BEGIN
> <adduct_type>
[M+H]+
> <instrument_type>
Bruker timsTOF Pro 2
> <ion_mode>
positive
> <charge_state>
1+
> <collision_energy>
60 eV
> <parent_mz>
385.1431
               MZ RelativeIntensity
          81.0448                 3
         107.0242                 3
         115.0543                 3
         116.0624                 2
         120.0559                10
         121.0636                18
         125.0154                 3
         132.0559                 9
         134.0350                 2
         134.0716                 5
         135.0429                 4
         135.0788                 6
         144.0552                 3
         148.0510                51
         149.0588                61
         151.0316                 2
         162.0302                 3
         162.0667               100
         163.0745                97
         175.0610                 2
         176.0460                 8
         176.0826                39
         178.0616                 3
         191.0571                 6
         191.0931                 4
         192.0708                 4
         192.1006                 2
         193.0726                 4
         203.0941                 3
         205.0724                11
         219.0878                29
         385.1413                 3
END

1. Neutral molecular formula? C20H21ClN4O2
2. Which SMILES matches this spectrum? Cn1cnc2[nH]c(=O)cc(C(=O)N3CCC(c4ccc(Cl)cc4)C3(C)C)c21
